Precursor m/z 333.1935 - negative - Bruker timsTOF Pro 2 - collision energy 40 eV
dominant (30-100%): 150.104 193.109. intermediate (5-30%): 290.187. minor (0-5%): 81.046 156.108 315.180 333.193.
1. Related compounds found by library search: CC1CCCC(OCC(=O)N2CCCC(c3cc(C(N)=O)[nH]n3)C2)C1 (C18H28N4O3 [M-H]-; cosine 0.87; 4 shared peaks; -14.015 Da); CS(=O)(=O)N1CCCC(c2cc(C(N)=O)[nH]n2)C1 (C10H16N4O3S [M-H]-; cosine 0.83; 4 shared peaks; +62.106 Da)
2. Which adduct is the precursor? [M-H]-
3. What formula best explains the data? C17H26N4O3
4. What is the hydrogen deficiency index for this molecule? 7
5. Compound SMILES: CC(OC1CCCC1)C(=O)N1CCCC(c2cc(C(N)=O)[nH]n2)C1
